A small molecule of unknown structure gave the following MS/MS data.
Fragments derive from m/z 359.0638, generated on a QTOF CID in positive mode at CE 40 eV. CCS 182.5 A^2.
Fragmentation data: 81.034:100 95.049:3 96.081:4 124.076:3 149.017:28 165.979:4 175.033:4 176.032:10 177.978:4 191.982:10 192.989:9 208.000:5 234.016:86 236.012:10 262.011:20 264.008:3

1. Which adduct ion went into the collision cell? [M+H]+
2. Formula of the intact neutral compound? C16H14N4O2S2
3. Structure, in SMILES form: CC(Sc1nnc2sc3ccccc3n12)C(=O)NCc1ccco1
